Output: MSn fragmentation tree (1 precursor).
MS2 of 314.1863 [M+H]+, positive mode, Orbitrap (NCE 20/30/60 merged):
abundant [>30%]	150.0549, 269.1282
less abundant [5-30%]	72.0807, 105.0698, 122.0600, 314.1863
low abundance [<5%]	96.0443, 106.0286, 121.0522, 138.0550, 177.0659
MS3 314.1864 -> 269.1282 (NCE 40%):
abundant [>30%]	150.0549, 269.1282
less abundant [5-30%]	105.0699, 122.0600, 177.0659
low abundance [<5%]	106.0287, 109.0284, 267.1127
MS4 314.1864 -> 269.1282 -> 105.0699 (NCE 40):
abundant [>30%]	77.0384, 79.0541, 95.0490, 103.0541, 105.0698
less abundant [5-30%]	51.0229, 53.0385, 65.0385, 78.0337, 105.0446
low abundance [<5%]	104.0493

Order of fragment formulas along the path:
C18H24N3O2+ -(C2H7N)-> C16H17N2O2+ -(C8H8N2O2)-> C8H9+
1. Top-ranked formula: C18H23N3O2
2. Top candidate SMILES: Cc1cccc(CNC(=O)c2ccc(=O)n(CCN(C)C)c2)c1
3. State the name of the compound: 1-[2-(DIMETHYLAMINO)ETHYL]-N-[(3-METHYLPHENYL)METHYL]-6-OXO-1,6-DIHYDROPYRIDINE-3-CARBOXAMIDE
